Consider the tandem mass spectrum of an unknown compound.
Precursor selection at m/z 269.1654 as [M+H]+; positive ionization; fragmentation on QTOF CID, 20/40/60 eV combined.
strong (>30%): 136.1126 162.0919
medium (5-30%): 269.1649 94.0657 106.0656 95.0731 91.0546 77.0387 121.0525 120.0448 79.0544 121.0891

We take [M+H]+, so the intact neutral weighs 269.1654 - 1.0073 = 268.1581 Da.
Exam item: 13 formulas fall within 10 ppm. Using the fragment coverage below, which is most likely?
C17H20N2O +2.1 ppm, 100%
C14H21FN2O2 -2.2 ppm, 100%
C7H18F2N8O +3.6 ppm, 77%
C10H17FN8 +7.8 ppm, 68%
Tie-break: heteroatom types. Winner C17H20N2O (+2.1 ppm, RDBE 9); runner-up C14H21FN2O2 needs more element kinds.
Fragment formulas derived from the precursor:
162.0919 C10H12NO+, loss of C7H9N
136.1126 C9H14N+, loss of C8H7NO
121.0525 C7H7NO+, loss of C10H14N
120.0448 C7H6NO+, loss of C10H15N
106.0656 C7H8N+, loss of C10H13NO
95.0731 C6H9N+, loss of C11H12NO
94.0657 C6H8N+, loss of C11H13NO
91.0546 C7H7+, loss of C10H14N2O
77.0387 C6H5+, loss of C11H16N2O; phenyl
Substructures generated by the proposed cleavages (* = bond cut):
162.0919 *C(=O)c1cc(C)n(C2CC2)c1C
136.1126 *c1cc(C)n(C2CC2)c1C
121.0525 *C(=O)c1cc(C)n(*)c1C
106.0656 *Nc1ccc(C)cc1
Solution: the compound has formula C17H20N2O and SMILES Cc1ccc(NC(=O)c2cc(C)n(C3CC3)c2C)cc1.
